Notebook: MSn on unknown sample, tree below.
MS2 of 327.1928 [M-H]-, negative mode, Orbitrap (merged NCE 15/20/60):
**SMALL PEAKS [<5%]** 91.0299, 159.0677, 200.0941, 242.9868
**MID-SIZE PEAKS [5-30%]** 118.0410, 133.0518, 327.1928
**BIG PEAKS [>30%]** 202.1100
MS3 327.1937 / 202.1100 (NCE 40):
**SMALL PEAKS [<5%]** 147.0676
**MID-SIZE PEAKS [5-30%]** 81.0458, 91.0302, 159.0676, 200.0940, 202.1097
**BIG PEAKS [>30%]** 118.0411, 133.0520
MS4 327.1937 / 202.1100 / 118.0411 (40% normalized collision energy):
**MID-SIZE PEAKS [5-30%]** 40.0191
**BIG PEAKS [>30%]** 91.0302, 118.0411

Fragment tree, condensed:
C17H23N6O-, minus C7H11NO gives C10H12N5-, minus C4H8N2 gives C6H4N3-
Formula: C17H24N6O
Smiles: CC1CCCC1NC(=O)N1CCC(Nc2ccc3nccn3n2)C1
